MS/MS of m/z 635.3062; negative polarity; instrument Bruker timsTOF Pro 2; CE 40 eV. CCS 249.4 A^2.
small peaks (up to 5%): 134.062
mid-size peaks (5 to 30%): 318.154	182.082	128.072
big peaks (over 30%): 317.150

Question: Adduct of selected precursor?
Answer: [2M-H]-
Question: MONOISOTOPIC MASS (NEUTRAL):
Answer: 318.1580
Question: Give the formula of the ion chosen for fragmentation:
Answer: C34H43N4O8-
Question: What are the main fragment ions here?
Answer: 317.150 C17H21N2O4-; 182.082 C9H12NO3-; 128.072 C6H10NO2-
Question: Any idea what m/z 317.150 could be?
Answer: C17H21N2O4-
Question: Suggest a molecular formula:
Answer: C17H22N2O4
Question: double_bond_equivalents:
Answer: 8
Question: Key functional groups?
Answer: carboxylic acid, amide, benzene ring, piperidine
Question: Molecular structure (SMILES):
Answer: Cc1ccccc1C(=O)NCCC(=O)N1CCC(C(=O)O)CC1
Question: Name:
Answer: 1-{3-[(2-methylphenyl)formamido]propanoyl}piperidine-4-carboxylic acid
